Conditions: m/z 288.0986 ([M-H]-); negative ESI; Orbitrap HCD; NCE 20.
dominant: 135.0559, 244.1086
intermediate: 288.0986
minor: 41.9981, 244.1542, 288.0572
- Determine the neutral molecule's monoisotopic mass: 289.1063
- Give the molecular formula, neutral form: C14H15N3O4
- Main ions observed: 244.1086 C13H14N3O2-, 135.0559 C7H7N2O-
- Structure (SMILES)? Cc1nc(C(=O)NCc2c(C)noc2C)ccc1C(=O)O
